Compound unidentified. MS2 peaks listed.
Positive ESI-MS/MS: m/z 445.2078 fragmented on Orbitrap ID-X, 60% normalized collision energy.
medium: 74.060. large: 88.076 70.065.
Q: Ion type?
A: [M+H]+
Q: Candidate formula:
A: C22H28N4O6
Q: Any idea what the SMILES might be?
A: O=C1c2c(O)ccc(O)c2C(=O)c2c(NCCNCCO)ccc(NCCNCCO)c21
Q: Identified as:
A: mitoxantrone
